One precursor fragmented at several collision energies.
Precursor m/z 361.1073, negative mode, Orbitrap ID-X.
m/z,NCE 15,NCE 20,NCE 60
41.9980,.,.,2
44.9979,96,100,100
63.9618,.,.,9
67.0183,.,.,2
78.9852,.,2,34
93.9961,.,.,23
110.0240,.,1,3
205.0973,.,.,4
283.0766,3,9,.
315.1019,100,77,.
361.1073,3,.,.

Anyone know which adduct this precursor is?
[M+HCOO]-
Formula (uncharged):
C13H20N2O5S
Proposed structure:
COC1(CNC(=O)c2ccoc2)CCN(S(C)(=O)=O)CC1
